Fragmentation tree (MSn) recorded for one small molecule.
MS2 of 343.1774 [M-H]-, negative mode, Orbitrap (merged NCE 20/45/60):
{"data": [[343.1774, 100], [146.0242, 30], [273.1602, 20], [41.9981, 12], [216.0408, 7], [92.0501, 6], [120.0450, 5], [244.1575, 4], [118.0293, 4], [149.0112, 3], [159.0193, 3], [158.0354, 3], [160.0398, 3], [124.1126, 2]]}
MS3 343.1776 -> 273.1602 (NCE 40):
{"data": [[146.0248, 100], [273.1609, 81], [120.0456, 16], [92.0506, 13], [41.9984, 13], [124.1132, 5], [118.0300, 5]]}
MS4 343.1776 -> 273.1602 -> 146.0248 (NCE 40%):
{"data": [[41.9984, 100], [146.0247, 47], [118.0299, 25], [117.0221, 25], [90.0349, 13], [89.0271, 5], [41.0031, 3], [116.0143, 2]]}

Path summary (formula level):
C18H23N4O3- -(C2H2N2O)-> C16H21N2O2- -(C8H17N)-> C8H4NO2-
Formula	C18H24N4O3
Smiles	C1N(C(=O)Nc2ccc(C3=NNC(=O)CO3)cc2)CCC(C)C1(C)C
